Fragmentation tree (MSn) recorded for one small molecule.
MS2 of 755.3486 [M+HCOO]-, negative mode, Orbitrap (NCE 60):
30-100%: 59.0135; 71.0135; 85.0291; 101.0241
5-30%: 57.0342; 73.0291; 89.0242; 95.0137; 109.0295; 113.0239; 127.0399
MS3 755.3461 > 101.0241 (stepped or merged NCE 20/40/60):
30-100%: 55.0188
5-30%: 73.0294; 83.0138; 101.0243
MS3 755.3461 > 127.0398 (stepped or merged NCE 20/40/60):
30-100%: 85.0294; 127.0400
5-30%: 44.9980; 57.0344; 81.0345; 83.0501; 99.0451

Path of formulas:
C37H55O16- -(C33H50O13)-> C4H5O3-
C37H55O16- -(C31H48O13)-> C6H7O3-
Q: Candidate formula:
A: C36H54O14
Q: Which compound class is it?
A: Steroids and steroid derivatives / Steroid lactones
Q: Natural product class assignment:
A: Terpenoids; Steroids
Q: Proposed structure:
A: COC1C(O)C(OC2CCC3(C=O)C(CCC4C3CCC3(C)C(C5=CC(=O)OC5)CCC43O)C2)OC(C)C1OC1OC(CO)C(O)C(O)C1O
Q: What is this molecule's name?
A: Boivinide A
Q: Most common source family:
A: Apocynaceae
